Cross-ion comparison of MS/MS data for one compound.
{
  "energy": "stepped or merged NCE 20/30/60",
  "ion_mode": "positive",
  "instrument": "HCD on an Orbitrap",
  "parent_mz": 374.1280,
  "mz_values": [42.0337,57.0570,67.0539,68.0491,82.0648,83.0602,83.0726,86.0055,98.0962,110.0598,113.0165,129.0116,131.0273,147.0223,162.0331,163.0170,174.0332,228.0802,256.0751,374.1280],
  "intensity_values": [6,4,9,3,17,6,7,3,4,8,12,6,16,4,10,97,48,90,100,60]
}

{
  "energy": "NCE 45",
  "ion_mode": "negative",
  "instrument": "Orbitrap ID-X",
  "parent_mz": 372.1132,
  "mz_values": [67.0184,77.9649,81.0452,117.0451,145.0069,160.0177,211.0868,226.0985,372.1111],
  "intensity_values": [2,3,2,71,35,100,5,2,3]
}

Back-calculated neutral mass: 373.1207 from 374.1280 as [M+H]+, 373.1205 from 372.1132 as [M-H]-.
Formula	C17H19N5O3S
Fragments	from the [M+H]+ precursor, 256.0751 C10H14N3O3S+; 228.0802 C9H14N3O2S+; 174.0332 C5H8N3O2S+; 162.0331 C4H8N3O2S+; 82.0648 C5H8N+
Smiles	C1CN(S(=O)(=O)c2cn(C)cn2)CCC1C(=O)Nc1cccc(C#N)c1
